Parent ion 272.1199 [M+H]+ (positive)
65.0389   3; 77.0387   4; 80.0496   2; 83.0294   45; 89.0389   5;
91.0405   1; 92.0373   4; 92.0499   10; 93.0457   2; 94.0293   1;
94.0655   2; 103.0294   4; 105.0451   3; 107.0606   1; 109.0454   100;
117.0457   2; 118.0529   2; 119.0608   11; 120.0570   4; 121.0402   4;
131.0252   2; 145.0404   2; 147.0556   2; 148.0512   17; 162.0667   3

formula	C15H14FN3O
fragments	148.0512 C7H6N3O+, 121.0402 C6H5N2O+, 119.0608 C7H7N2+, 109.0454 C7H6F+, 103.0294 C6H3N2+, 92.0373 C5H4N2+, 89.0389 C7H5+, 77.0387 C6H5+
smiles	O=C(NCc1ccc(F)cc1)c1cncnc1C1CC1
instrument	Bruker timsTOF Pro 2
collision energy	60 eV
ccs	167.4
